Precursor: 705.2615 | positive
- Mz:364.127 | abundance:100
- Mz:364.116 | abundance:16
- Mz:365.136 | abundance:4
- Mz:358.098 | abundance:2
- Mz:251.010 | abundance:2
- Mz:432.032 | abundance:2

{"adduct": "[2M+Na]+", "formula": "C16H18F3N3O2", "precursor_ion": "C32H36F6N6NaO4+", "instrument": "Bruker timsTOF Pro 2", "collision_energy": "60 eV", "ccs": "259.3"}
